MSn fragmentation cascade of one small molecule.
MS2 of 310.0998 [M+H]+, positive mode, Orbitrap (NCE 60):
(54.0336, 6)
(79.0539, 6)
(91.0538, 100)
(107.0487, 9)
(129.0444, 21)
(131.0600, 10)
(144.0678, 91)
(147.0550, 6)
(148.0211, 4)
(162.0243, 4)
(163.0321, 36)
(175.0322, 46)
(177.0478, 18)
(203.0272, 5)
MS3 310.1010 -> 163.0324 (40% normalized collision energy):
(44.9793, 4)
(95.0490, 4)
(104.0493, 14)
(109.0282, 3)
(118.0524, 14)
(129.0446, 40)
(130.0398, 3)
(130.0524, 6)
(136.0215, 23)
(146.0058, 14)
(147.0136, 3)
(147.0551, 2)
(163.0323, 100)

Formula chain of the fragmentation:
C17H16N3OS+ -(C9H9NO)-> C8H7N2S+
Determine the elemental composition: C17H15N3OS. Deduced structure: O=C(CSc1ncnc2ccccc12)NCc1ccccc1.
